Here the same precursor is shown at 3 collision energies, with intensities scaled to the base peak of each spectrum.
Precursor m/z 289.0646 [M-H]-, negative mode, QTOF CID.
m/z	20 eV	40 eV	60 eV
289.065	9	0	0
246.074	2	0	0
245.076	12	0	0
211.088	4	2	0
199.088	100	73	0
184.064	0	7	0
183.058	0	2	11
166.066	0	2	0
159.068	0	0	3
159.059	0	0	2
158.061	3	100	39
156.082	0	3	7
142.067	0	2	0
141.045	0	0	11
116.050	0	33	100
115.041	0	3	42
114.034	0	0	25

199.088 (C12H11N2O-) dominates at low energy and 116.050 (C8H6N-) at high energy.
Give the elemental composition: C14H14N2O3S
Structure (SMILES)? O=C(NC1(C(=O)O)CCSC1)c1ccc2cc[nH]c2c1
